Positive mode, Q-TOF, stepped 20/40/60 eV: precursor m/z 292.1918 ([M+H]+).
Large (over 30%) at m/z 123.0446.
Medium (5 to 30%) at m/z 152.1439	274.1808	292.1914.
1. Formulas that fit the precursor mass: C17H25NO3 (+3.7 ppm), C14H29NO3S (-7.9 ppm), C12H23F2N5O (-8.7 ppm), C10H22FN7O2 (+9.0 ppm); 10 CHNOPSFCl formulas within 10 ppm
2. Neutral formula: C17H25NO3
3. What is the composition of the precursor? C17H26NO3+
4. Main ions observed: 274.1808 C17H24NO2+, 152.1439 C10H18N+, 123.0446 C7H7O2+
5. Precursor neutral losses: H2O (water) to 274.1808
6. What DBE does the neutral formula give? 6
7. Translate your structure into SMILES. Cc1coc(C)c1C(=O)N1CCCC1C1CCCCC1O
